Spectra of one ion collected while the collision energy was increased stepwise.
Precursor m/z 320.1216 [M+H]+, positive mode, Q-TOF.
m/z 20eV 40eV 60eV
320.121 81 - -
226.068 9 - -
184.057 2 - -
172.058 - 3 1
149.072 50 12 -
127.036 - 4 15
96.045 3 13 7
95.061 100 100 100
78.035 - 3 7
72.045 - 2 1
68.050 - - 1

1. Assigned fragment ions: 127.036 C7H5F2+
2. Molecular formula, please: C16H15F2N3O2
3. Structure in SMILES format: O=C(Cc1c(F)cccc1F)NCCC(=O)Nc1ccncc1
